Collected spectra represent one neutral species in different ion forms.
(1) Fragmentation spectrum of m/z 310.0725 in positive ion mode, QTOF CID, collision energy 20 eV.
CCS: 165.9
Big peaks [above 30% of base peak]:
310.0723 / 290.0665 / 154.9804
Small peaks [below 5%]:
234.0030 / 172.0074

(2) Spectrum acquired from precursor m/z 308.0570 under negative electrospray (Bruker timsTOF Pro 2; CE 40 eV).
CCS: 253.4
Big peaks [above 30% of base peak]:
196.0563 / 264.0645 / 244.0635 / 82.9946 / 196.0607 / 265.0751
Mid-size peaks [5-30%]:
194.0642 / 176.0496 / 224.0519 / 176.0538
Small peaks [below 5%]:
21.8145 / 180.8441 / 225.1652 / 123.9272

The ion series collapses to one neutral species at 309.0652 from 310.0725 as [M+H]+; 309.0643 from 308.0570 as [M-H]-.
1. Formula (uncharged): C12H14F3NO3S
2. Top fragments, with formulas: from the [M-H]- precursor, 194.0642 C10H12NOS-; 176.0538 C10H10NS-
3. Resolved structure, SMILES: CCC(C)C(NC(=O)c1ccc(C(=O)O)s1)C(F)(F)F
